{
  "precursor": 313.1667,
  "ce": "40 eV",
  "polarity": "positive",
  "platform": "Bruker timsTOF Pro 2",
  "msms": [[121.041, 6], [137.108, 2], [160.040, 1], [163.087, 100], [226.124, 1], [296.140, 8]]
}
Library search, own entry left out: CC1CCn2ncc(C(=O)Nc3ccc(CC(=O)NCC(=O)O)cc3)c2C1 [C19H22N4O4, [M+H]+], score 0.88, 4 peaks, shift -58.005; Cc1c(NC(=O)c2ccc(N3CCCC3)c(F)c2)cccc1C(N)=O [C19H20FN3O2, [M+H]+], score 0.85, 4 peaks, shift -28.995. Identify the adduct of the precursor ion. [M+H]+. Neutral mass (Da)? 312.1586. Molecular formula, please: C17H20N4O2. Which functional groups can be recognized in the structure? amide, benzene ring, pyrazole. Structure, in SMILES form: Cc1ccc(C(N)=O)cc1NC(=O)c1cnn2c1CC(C)CC2.
